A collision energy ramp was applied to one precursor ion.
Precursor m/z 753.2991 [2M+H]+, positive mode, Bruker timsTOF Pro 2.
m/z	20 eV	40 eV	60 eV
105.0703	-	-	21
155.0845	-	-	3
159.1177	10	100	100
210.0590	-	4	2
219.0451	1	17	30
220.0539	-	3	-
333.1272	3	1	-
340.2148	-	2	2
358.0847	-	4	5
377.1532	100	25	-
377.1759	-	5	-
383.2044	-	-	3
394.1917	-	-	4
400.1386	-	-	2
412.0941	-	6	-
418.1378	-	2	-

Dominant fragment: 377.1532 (C19H25N2O4S+) at low energy, 159.1177 (C12H15+) at high energy.
- Assign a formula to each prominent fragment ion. 377.1532 C19H25N2O4S+, 159.1177 C12H15+, 105.0703 C8H9+
- Formula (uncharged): C19H24N2O4S
- Proposed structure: Cc1cccc(C2(NC(=O)c3coc(S(=O)(=O)N(C)C)c3)CCCC2)c1
